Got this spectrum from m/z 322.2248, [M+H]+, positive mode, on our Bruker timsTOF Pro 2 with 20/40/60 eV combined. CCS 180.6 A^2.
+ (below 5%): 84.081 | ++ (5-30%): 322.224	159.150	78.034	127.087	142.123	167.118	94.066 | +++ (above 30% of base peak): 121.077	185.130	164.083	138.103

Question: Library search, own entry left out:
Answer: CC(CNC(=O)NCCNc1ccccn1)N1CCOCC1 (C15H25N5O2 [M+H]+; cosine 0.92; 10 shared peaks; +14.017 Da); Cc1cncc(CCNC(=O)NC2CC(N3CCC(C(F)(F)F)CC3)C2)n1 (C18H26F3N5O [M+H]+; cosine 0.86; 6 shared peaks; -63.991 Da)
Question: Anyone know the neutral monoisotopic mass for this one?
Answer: 321.2165
Question: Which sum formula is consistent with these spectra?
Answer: C16H27N5O2
Question: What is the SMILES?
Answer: C(CN1CC(C)OC(C)C1)NC(=O)NCCNc1ccccn1
